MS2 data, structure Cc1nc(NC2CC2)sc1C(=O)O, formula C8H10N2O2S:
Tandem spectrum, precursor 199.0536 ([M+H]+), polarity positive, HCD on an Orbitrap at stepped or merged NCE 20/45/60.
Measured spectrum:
42.0337 [46], 44.9792 [71], 73.0103 [95], 87.0134 [50], 112.0087 [126], 113.0291 [49], 114.0244 [91], 139.0322 [60], 157.0190 [50], 158.0142 [150], 183.0221 [52], 199.0533 [999]
